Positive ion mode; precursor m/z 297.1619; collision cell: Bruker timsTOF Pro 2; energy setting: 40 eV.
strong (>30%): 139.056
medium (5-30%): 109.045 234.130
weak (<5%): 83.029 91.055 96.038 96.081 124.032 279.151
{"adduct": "[M+H]+", "formula": "C15H21FN2O3", "smiles": "COc1cc(F)cc(CN2CCCC(O)(CC(N)=O)C2)c1", "name": "2-{1-[(3-fluoro-5-methoxyphenyl)methyl]-3-hydroxypiperidin-3-yl}acetamide"}
